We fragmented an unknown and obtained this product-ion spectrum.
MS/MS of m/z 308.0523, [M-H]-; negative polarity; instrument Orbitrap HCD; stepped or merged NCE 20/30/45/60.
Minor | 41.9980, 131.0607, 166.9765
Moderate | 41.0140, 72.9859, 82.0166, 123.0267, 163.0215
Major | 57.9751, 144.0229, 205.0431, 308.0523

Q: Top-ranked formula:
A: C13H15N3O2S2
Q: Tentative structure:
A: COCc1nnc(NC(=O)CSc2ccc(C)cc2)s1
